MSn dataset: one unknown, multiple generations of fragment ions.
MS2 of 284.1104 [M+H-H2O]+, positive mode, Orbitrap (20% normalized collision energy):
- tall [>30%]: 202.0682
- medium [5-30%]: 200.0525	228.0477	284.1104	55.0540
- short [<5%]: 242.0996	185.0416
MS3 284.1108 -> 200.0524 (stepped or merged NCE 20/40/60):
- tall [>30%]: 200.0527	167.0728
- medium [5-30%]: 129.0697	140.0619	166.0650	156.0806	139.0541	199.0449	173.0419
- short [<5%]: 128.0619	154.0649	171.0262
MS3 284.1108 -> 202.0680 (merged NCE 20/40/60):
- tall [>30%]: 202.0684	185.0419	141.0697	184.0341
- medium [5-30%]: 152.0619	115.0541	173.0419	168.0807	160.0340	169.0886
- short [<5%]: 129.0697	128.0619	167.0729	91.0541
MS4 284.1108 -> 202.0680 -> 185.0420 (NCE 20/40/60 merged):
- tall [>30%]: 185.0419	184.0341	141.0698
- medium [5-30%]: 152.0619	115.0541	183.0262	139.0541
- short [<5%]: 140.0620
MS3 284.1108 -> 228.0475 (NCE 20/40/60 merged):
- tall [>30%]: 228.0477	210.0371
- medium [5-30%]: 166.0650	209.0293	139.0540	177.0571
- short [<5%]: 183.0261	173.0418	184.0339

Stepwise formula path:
C17H18NOS+ -(C5H8O)-> C12H10NS+
C17H18NOS+ -(C5H6O)-> C12H12NS+ -(H3N)-> C12H9S+
C17H18NOS+ -(C4H8)-> C13H10NOS+
Determine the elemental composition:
C17H19NO2S
Structure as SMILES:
O=C(CC1CC1)NCC(O)c1ccc(-c2cccs2)cc1
